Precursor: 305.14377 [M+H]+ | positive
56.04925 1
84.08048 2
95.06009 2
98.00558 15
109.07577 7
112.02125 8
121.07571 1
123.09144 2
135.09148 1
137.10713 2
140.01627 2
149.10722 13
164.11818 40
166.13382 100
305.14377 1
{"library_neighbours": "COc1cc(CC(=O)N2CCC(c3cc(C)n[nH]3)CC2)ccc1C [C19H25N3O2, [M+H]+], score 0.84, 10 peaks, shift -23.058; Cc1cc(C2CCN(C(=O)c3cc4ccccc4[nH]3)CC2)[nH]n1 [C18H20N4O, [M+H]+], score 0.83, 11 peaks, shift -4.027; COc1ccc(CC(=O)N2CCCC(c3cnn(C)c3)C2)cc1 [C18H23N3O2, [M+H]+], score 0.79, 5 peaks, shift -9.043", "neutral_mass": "304.1358", "formula": "C15H20N4OS", "fragments": "166.13382 C9H16N3+; 164.11818 C9H14N3+; 98.00558 C4H4NS+", "groups": "amide; piperidine; pyrazole; thiazole", "smiles": "Cc1cc(C2CCN(C(=O)CCc3cncs3)CC2)n[nH]1", "instrument": "Orbitrap ID-X", "collision_energy": "NCE 45"}
